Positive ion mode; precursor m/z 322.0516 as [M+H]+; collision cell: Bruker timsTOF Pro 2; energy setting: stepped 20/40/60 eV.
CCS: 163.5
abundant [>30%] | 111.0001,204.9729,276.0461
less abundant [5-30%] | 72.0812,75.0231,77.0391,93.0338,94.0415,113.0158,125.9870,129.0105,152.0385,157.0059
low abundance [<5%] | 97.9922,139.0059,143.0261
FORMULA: C12H16ClNO5S
SMILES: CCCN(CC(=O)O)S(=O)(=O)c1ccc(Cl)cc1OC
